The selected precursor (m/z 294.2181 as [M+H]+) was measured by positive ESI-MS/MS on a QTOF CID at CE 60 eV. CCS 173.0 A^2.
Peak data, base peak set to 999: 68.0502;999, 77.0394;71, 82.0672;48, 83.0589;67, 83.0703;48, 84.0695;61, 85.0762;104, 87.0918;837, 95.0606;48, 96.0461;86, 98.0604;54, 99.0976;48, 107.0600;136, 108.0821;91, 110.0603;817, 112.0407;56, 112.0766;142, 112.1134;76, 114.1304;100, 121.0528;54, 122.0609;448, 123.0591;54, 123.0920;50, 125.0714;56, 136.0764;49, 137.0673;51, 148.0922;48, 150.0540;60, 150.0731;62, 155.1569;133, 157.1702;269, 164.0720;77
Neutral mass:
293.2103
Annotate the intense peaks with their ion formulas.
157.1702 C9H21N2+; 122.0609 C7H8NO+; 110.0603 C6H8NO+; 87.0918 C4H11N2+; 68.0502 C4H6N+
Write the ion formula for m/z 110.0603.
C6H8NO+
Product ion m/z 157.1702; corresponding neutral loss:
C7H7NO2
Top-ranked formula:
C16H27N3O2
Determine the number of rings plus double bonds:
5
Q: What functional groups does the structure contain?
amide; tertiary amine; piperazine
Inferred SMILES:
CCC(C)CN1CCN(C(=O)Cc2c(C)noc2C)CC1
